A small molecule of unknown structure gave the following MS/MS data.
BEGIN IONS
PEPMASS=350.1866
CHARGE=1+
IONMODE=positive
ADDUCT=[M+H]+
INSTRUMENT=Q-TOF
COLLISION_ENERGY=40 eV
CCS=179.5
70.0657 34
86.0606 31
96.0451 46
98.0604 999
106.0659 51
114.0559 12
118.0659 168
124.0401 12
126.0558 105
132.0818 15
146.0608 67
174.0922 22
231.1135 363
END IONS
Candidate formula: C21H23N3O2. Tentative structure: O=C(CN1CCCC1=O)Nc1ccccc1CN1CCc2ccccc21.
